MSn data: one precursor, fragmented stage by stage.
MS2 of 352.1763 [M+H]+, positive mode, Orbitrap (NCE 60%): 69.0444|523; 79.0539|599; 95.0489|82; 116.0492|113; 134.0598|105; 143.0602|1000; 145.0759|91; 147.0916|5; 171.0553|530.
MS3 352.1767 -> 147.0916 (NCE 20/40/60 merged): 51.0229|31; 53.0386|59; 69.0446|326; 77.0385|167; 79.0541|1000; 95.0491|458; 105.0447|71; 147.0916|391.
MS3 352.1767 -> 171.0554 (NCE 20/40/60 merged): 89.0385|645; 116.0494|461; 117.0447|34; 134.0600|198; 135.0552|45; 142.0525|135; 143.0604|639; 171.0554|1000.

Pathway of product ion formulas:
C19H22N5O2+ -(C10H11N3O2)-> C9H11N2+
C19H22N5O2+ -(C9H15N3O)-> C10H7N2O+
Elemental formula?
C19H21N5O2
Deduced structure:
O=C(NC1CC(Cn2cccn2)CC1O)c1cccc(-c2ccn[nH]2)c1
